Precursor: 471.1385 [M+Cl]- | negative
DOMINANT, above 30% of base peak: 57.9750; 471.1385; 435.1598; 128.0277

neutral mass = 436.1681
formula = C22H24N6O2S
fragments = 435.1598 C22H23N6O2S-
neutral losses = ClH (hydrogen chloride) to 435.1598
smiles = CC1CCCN(c2nn3c(C(=O)NCCc4c[nH]c5ccccc45)cc(=O)nc3s2)C1
instrument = Orbitrap ID-X
collision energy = NCE 15/20/60 merged
